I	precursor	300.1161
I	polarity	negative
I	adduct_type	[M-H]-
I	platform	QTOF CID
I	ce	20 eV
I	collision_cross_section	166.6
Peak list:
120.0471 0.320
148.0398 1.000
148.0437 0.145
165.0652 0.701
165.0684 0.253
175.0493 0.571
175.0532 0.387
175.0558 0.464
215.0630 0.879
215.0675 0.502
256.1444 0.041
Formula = C13H17F2N3O3
Smiles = CC(C)NC(=O)NC(=O)CNc1ccccc1OC(F)F
